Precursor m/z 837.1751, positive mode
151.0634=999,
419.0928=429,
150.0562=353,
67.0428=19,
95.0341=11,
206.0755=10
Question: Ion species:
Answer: [2M+H]+
Question: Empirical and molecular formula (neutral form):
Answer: C19H18N2O7S
Question: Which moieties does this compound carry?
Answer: carboxylic acid; lactam; aniline nitrogen; sulfonamide; benzene ring
Question: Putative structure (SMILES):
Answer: O=C(O)C1CC(=O)N(c2ccc(S(=O)(=O)Nc3ccc4c(c3)OCCO4)cc2)C1
Question: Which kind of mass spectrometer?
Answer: Bruker timsTOF Pro 2
Question: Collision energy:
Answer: 40 eV
Question: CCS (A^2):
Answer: 269.0
